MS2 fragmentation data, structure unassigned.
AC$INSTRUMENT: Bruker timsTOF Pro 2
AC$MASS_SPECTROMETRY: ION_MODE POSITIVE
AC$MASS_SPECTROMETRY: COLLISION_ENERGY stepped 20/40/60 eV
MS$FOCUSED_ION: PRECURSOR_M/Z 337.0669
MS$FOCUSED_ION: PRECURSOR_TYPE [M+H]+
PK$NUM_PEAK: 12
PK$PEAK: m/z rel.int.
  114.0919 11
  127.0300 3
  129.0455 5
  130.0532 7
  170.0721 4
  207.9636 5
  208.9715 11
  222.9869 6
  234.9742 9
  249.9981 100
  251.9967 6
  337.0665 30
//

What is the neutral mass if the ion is [M+H]+? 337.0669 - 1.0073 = 336.0596 Da.
The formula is C14H17BrN4O (+3.1 ppm, RDBE 8).
The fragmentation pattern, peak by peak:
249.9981 C10H9BrN3+, loss of morpholine (C4H9NO)
208.9715 C8H6BrN2+, loss of C6H12N2O
207.9636 C8H5BrN2+, loss of C6H13N2O
170.0721 C10H8N3+, loss of C4H10BrNO
130.0532 C8H6N2+, loss of C6H12BrN2O
129.0455 C8H5N2+, loss of C6H13BrN2O
114.0919 C6H12NO+, loss of C8H6BrN3
Cleaved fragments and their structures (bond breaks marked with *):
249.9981 *CCNc1ncc(Br)c2cccnc12
208.9715 *c1ncc(Br)c2cccnc12
207.9636 *c1ncc(Br)c2cccnc12
170.0721 *CCNc1ncc(*)c2cccnc12
Final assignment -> 5-bromo-N-[2-(morpholin-4-yl)ethyl]-1,7-naphthyridin-8-amine, C14H17BrN4O, Brc1cnc(NCCN2CCOCC2)c2ncccc12
